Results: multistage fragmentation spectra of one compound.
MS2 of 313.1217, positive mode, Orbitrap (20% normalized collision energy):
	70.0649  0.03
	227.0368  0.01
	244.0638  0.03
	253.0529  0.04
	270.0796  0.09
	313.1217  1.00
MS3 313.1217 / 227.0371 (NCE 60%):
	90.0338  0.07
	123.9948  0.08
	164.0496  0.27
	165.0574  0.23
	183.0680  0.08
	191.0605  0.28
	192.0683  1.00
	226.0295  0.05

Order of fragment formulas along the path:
C17H18ClN4+, minus C4H10N2 gives C13H8ClN2+
Adduct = [M+H]+
Formula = C17H17ClN4
Class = Benzodiazepines / Dibenzodiazepines
Smiles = Clc1ccc2c(c1)N=C(N1CCNCC1)c1ccccc1N2
Name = N-Desmethylclozapine
